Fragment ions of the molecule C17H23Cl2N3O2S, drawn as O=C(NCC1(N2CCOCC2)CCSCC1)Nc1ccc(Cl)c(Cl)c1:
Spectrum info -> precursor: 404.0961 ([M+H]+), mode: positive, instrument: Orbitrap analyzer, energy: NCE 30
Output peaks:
79.054,3
85.011,3 C4H5S+
88.076,91 C4H10NO+
102.037,3
113.042,62 C6H9S+
130.068,99 C6H12NS+
156.048,9 C7H10NOS+
161.987,37 C6H6Cl2N+
204.993,3 C7H7Cl2N2O+
228.051,2
317.028,100 C13H15Cl2N2OS+
404.096,23 C17H24Cl2N3O2S+
